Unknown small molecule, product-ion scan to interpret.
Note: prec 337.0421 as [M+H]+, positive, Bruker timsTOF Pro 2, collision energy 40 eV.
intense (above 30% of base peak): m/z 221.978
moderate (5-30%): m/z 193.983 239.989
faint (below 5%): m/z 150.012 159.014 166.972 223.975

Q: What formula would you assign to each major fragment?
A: 221.978 C10H5ClNOS+; 193.983 C9H5ClNS+; 159.014 C9H5NS+
Q: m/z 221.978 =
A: C10H5ClNOS+
Q: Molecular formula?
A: C15H13ClN2O3S
Q: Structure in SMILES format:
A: O=C(O)C1CCN(C(=O)c2csc(-c3cccc(Cl)c3)n2)C1
